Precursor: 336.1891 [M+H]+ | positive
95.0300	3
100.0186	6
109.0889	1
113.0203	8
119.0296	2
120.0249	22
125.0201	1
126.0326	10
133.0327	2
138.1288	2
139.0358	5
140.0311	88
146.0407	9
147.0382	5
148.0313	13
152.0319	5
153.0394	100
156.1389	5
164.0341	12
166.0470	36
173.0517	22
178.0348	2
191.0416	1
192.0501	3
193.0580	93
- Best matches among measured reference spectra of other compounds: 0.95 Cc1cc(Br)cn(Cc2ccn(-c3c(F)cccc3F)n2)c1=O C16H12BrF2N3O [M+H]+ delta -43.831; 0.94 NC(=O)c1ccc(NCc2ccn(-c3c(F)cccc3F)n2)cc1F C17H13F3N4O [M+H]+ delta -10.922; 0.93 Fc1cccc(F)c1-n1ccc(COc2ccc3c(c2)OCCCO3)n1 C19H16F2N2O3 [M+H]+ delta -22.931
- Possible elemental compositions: C15H24F3N3O2 (-0.7 ppm), C18H23F2N3O (+2.7 ppm), C8H21F4N9O (+3.9 ppm), C11H20F3N9 (+7.3 ppm); 25 CHNOPSFCl formulas within 10 ppm
- What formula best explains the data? C18H23F2N3O
- Detected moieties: alcohol, tertiary amine, benzene ring, piperidine, pyrazole, aryl fluoride
- Report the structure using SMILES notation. CCC1(CO)CCN(Cc2ccn(-c3c(F)cccc3F)n2)CC1
- Which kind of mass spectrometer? Bruker timsTOF Pro 2
- Which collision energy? 60 eV
- Collision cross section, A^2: 175.8
